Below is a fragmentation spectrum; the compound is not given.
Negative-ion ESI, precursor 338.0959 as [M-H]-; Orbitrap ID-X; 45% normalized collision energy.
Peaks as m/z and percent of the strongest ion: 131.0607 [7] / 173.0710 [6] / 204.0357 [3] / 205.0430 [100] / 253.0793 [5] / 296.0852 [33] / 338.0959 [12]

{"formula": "C18H17N3O2S", "name": "N-{3-[(2-methyl-6,7-dihydro-5H-cyclopenta[4,5]thieno[2,3-d]pyrimidin-4-yl)oxy]phenyl}acetamide", "smiles": "CC(=O)Nc1cccc(Oc2nc(C)nc3sc4c(c23)CCC4)c1"}
